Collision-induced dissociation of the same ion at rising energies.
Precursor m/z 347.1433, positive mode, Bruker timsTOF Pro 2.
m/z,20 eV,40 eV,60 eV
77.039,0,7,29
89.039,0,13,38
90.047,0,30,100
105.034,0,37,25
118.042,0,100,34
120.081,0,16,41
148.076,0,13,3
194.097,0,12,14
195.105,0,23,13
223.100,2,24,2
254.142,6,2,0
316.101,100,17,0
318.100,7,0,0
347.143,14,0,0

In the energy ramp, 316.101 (C17H18NO3S+) starts as the base peak and 90.047 (C7H6+) ends as it.
Q: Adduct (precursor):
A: [M+H]+
Q: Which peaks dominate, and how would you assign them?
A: 316.101 C17H18NO3S+, 223.100 C15H13NO+, 194.097 C14H12N+, 148.076 C9H10NO+, 120.081 C8H10N+, 118.042 C8H6O+, 105.034 C7H5O+, 90.047 C7H6+
Q: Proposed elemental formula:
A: C18H22N2O3S
Q: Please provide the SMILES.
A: CCS(=O)(=O)c1ccc(N(C)Cc2ccc(C(=O)NC)cc2)cc1
